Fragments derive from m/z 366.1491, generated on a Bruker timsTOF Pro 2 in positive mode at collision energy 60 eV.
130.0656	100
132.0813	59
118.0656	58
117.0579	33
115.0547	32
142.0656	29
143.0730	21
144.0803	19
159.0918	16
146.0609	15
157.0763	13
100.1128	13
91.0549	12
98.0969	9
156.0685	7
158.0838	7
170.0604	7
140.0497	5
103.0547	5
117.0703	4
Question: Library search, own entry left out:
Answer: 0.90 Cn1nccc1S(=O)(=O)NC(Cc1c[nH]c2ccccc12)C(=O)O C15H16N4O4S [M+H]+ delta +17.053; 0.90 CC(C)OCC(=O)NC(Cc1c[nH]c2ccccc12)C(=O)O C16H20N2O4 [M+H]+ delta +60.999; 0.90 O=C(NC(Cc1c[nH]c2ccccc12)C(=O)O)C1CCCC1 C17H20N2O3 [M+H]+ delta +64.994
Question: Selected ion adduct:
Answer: [M+H]+
Question: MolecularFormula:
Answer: C17H23N3O4S
Question: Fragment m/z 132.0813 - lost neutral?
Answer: C8H14N2O4S
Question: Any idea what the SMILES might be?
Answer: CC1CCN(S(=O)(=O)NC(Cc2c[nH]c3ccccc23)C(=O)O)CC1
